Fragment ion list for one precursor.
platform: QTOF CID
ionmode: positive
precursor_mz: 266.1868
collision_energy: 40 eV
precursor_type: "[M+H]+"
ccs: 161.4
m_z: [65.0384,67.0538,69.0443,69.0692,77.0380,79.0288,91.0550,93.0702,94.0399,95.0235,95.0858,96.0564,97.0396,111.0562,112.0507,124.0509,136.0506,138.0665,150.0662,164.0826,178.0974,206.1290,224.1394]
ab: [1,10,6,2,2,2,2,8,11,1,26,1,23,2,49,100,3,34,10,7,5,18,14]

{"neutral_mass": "265.1790", "precursor_ion": "C14H24N3O2+", "fragments": "206.1290 C11H16N3O+; 138.0665 C6H8N3O+; 124.0509 C5H6N3O+; 97.0396 C4H5N2O+; 95.0858 C7H11+", "formula": "C14H23N3O2", "rdbe": "5", "groups": "alcohol, aniline nitrogen", "smiles": "CC(C)Oc1nccnc1N1CCCC(CO)CC1"}
